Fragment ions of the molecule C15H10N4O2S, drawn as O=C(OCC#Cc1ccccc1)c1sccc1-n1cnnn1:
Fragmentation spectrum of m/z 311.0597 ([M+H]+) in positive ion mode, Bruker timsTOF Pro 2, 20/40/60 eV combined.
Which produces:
m/z 89.040, Int. 9;
m/z 95.991, Int. 2;
m/z 115.055, Int. 100;
m/z 150.996, Int. 11;
m/z 180.083, Int. 3;
m/z 212.055, Int. 3
Ion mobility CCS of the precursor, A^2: 242.9
